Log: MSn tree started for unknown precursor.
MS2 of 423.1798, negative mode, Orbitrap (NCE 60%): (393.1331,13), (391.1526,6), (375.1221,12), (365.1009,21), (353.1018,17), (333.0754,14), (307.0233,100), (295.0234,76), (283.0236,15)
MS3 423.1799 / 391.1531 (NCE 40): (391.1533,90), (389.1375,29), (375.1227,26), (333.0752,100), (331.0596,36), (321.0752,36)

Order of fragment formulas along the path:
C25H27O6-, minus CH4O gives C24H23O5-
adduct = [M-H]-
formula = C25H28O6
class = 1-benzopyrans
np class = Shikimates and Phenylpropanoids; Xanthones
name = beta-Mangostin
smiles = COc1cc2oc3cc(O)c(OC)c(CC=C(C)C)c3c(=O)c2c(O)c1CC=C(C)C
